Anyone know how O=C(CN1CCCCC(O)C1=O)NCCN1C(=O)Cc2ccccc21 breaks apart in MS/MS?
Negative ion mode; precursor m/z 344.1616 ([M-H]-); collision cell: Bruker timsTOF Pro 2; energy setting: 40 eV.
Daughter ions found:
tall: 175.0877 [C10H11N2O-] 132.0452 [C8H6NO-] | medium: 316.1677 [C17H22N3O3-] 232.1095 [C12H14N3O2-] 167.0825 [C8H11N2O2-] 158.0613 [C10H8NO-] | short: 155.0821 [C7H11N2O2-] 116.0497 [C8H6N-]
Collision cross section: 180.8
